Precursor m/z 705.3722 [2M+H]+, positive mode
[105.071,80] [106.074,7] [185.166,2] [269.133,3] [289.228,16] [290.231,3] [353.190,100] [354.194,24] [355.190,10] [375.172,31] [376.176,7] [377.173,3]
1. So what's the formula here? C18H28N2O3S
2. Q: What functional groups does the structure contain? amide, sulfonamide, benzene ring, piperidine
3. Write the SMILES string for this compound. Cc1ccccc1CS(=O)(=O)NC1CCN(C(=O)CC(C)C)CC1
4. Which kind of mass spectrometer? Bruker timsTOF Pro 2
5. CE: stepped 20/40/60 eV
6. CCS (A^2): 254.6
